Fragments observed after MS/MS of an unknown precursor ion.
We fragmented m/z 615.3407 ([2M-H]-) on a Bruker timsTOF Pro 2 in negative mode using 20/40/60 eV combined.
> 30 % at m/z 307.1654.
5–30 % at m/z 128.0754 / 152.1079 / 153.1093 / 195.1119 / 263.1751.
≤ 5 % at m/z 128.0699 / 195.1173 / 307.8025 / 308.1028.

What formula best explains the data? C16H24N2O4. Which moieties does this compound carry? carboxylic acid; amide; pyrrolidine. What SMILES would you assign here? CC1CN(C(=O)CCc2ncc(C(C)(C)C)o2)CC1C(=O)O. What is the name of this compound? rac-(3R,4R)-1-[3-(5-tert-butyl-1,3-oxazol-2-yl)propanoyl]-4-methylpyrrolidine-3-carboxylic acid.
